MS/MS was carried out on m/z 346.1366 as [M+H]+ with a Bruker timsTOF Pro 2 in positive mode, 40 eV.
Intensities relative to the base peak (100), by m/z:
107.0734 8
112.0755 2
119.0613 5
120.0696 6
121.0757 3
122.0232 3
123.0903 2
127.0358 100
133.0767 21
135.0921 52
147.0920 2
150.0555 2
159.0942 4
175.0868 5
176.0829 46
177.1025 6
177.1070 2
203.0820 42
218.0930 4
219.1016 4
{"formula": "C18H17F2N3O2", "smiles": "CN1CCC(=O)Nc2cc(C(=O)NCc3cc(F)ccc3F)ccc21"}
